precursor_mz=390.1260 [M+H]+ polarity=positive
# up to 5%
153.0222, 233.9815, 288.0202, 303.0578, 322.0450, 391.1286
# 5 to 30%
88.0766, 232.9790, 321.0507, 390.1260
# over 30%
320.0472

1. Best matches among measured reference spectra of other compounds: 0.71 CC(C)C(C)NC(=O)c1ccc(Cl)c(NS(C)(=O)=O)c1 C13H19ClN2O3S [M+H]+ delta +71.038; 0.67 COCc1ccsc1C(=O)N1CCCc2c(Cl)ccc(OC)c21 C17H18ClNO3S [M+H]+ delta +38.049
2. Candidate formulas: C17H20ClN7S (-0.6 ppm), C16H24ClN3O4S (+2.9 ppm), C12H22F3N5O2S2 (+5.2 ppm), C13H19F4N3O6 (-5.8 ppm), C11H18F3N5O7 (+7.4 ppm); 132 CHNOPSFCl formulas within 10 ppm
3. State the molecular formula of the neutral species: C16H24ClN3O4S
4. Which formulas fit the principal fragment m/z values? 320.0472 C11H15ClN3O4S+; 303.0578 C12H16ClN2O3S+; 88.0766 C4H10NO+
5. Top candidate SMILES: CCC(C)(C)NC(=O)c1ccc(NS(=O)(=O)N2CC(OC)C2)cc1Cl
6. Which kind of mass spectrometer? Bruker timsTOF Pro 2
7. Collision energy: 20 eV
8. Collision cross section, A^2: 196.7
